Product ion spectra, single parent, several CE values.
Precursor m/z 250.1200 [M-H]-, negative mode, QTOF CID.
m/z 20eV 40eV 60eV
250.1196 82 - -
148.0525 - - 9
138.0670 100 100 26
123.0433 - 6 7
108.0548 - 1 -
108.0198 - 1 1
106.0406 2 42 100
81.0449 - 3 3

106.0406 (C5H4N3-) becomes the base peak at high energy, while 138.0670 (C6H8N3O-) holds that role at low energy.
Formula: C12H17N3O3
Smiles: COc1cc(C)nc(NC2CCCC2C(=O)O)n1
Name: rac-(1R,2S)-2-[(4-methoxy-6-methylpyrimidin-2-yl)amino]cyclopentane-1-carboxylic acid
